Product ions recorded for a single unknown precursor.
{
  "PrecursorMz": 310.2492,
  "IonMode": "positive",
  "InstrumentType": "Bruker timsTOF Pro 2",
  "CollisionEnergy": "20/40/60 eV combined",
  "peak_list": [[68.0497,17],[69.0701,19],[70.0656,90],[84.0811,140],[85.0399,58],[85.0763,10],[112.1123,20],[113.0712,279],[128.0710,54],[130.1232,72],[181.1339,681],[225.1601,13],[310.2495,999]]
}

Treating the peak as [M+H]+ leaves a neutral of 310.2492 - 1.0073 = 309.2419 Da.
Mass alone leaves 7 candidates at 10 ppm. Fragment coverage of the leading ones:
C17H31N3O2 +1.0 ppm, 100%
C10H28FN9O +5.9 ppm, 24%
C13H27N9 +9.6 ppm, 20%
Preferred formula C17H31N3O2 -- +1.0 ppm, RDBE 4, strongest fragment support.
Can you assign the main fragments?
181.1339 C10H17N2O+, loss of C7H15NO
130.1232 C7H16NO+, loss of C10H16N2O
128.0710 C6H10NO2+, loss of C11H22N2
113.0712 C5H9N2O+, loss of C12H23NO
85.0399 C3H5N2O+, loss of C14H27NO
84.0811 C5H10N+, loss of C12H22N2O2; tetrahydropyridinium (piperidine type)
70.0656 C4H8N+, loss of C13H24N2O2; pyrrolinium (proline/pyrrolidine immonium)
For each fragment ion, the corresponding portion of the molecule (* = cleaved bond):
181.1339 *C(=O)NC1CCN(C2CCCC2)C1
130.1232 *N1CCC(OCC)CC1
128.0710 *OC1CCN(C(*)=O)CC1
113.0712 *C(=O)NC1CCN(*)C1
Here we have N-(1-cyclopentylpyrrolidin-3-yl)-4-ethoxypiperidine-1-carboxamide, C17H31N3O2, whose SMILES is CCOC1CCN(C(=O)NC2CCN(C3CCCC3)C2)CC1.
